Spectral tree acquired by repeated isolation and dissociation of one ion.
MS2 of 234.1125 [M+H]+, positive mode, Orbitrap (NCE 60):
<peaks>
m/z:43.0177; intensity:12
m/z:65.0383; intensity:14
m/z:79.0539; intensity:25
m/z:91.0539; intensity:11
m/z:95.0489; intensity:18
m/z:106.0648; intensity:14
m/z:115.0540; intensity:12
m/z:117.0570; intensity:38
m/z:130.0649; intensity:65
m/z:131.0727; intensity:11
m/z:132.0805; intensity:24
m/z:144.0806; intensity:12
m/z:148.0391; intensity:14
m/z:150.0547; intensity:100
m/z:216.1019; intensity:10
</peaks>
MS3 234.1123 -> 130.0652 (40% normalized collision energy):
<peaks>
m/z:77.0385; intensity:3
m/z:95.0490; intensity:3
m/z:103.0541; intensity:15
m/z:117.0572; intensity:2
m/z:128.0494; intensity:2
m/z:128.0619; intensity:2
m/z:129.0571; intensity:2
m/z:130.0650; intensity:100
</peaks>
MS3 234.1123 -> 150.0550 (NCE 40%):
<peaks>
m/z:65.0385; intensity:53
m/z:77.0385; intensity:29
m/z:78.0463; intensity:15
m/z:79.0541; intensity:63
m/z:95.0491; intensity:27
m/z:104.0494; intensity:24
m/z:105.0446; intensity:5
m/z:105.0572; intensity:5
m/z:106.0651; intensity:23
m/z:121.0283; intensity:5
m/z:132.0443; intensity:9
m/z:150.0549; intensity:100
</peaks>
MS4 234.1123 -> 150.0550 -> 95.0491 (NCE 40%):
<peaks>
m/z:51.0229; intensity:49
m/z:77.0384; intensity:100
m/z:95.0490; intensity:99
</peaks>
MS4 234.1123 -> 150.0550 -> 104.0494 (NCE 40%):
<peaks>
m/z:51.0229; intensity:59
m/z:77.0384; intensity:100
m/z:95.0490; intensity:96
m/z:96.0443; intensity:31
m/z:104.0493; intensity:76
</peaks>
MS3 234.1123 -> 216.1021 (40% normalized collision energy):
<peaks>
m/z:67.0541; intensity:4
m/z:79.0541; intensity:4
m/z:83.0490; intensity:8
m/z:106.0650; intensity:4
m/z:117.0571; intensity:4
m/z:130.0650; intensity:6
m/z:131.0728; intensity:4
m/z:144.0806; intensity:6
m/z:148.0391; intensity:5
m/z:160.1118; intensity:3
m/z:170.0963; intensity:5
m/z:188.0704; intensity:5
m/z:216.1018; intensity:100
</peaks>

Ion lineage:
C13H16NO3+ -(C4H8O3)-> C9H8N+
C13H16NO3+ -(C5H8O)-> C8H8NO2+ -(C2HNO)-> C6H7O+
C13H16NO3+ -(C5H8O)-> C8H8NO2+ -(CH2O2)-> C7H6N+
C13H16NO3+ -(H2O)-> C13H14NO2+
Q: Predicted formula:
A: C13H15NO3
Q: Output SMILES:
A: O=C(O)c1ccc(N2CC3CCC(C2)O3)cc1
